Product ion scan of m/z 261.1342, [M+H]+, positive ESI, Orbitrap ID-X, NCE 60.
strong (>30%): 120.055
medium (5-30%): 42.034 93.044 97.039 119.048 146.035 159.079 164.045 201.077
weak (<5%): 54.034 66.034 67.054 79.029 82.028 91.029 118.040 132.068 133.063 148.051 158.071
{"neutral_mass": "260.1273", "precursor_ion": "C13H17N4O2+", "fragments": "201.077 C10H9N4O+, 146.035 C7H4N3O+, 120.055 C6H6N3+, 119.048 C6H5N3+, 118.040 C6H4N3+, 82.028 C4H4NO+, 67.054 C5H7+, 42.034 C2H4N+", "formula": "C13H16N4O2", "rdbe": "8", "groups": "amide, methoxy, imidazole", "smiles": "c1cnn2c(C(=O)NCC3(OC)CCC3)cnc2c1"}
